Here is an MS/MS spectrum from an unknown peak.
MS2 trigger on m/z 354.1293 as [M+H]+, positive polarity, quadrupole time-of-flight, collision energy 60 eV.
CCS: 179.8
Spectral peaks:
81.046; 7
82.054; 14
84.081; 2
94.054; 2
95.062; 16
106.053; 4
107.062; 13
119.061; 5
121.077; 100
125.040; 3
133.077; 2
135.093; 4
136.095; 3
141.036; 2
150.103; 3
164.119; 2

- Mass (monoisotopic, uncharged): 353.1209
- Precursor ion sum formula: C16H21FN3O3S+
- Can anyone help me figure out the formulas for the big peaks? 82.054 C4H6N2+
- Give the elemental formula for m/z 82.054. C4H6N2+
- Which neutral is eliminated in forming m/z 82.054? C12H15FNO3S
- Which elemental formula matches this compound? C16H20FN3O3S
- Rings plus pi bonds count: 8
- Predicted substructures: methoxy, sulfonamide, benzene ring, imidazole, aryl fluoride
- Which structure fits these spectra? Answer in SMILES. O=S(=O)(c1ccc(OC)c(F)c1)N(C)CC1CCc2nccn2C1
